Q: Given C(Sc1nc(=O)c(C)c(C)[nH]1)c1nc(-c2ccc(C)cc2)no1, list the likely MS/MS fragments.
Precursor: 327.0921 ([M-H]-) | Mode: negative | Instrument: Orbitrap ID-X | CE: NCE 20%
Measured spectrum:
41.9979 [10%] CNO-; 155.0272 [8%] C6H7N2OS-; 167.0270 [100%] C7H7N2OS-; 168.0348 [6%] C7H8N2OS-; 327.0899 [10%] C16H15N4O2S-
